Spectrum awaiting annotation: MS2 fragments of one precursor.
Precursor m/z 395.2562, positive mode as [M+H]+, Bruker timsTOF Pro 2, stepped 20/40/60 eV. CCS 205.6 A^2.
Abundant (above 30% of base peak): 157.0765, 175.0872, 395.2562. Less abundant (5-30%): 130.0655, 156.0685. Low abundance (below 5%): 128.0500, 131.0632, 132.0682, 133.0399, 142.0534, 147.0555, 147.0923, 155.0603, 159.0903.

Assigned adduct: [M+H]+. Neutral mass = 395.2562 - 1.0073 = 394.2489 Da.
39 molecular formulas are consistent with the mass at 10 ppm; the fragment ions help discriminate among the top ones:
C19H31FN6O2 -0.8 ppm, 97%
C22H30N6O +2.1 ppm, 98%
C20H35N4O2P -2.1 ppm, 97%
Candidate C22H30N6O preferred (+2.1 ppm, RDBE 11); candidates such as C19H31FN6O2 achieve the same coverage only with more heteroatom kinds.
Subformula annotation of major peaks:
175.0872 C10H11N2O+, loss of C12H20N4
157.0765 C10H9N2+, loss of C12H22N4O
156.0685 C10H8N2+, loss of C12H23N4O
147.0555 C8H7N2O+, loss of C14H24N4
130.0655 C9H8N+, loss of C13H23N5O
Assign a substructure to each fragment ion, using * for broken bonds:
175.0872 *C(=O)c1cccnc1N1CCCC1
Assigned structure Cc1cc(N2CCN(C(=O)c3cccnc3N3CCCC3)CC2)nc(C(C)C)n1; molecular formula C22H30N6O.
